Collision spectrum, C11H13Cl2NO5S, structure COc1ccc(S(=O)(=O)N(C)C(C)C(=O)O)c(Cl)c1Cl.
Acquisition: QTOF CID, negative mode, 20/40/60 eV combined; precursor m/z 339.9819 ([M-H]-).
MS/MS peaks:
100.040 5
174.972 38
226.028 3
238.935 100
267.962 57
339.983 21
CCS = 171.9
